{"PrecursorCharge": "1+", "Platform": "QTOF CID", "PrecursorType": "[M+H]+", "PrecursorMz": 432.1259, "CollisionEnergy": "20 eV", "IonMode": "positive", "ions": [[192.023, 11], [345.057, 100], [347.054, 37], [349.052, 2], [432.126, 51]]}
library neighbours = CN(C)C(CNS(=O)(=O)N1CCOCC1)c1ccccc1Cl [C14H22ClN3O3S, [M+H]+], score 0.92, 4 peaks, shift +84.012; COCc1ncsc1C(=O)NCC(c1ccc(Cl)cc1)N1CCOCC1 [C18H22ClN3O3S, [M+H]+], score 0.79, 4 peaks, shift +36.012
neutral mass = 431.1183
formula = C20H22ClN5O2S
neutral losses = C4H9NO (morpholine) to 345.057
rdbe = 12
smiles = Cn1cc(-c2nc(C(=O)NCC(c3cccc(Cl)c3)N3CCOCC3)cs2)cn1
